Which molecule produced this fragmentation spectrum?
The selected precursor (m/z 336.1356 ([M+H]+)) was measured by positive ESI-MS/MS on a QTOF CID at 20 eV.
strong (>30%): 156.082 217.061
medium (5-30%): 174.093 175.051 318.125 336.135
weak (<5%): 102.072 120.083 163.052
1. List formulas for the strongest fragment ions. 318.125 C16H17FN3O3+, 217.061 C11H9N2O3+, 175.051 C9H7N2O2+, 174.093 C8H13FNO2+, 156.082 C8H11FNO+
2. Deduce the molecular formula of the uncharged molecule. C16H18FN3O4
3. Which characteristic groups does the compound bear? amide, alcohol, benzene ring, pyrrolidine, pyrimidine
4. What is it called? 1-{3-[(2S,4S)-4-fluoro-2-(hydroxymethyl)pyrrolidin-1-yl]-3-oxopropyl}-1,2,3,4-tetrahydroquinazoline-2,4-dione
5. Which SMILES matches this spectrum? O=C(CCn1c(=O)[nH]c(=O)c2ccccc21)N1CC(F)CC1CO
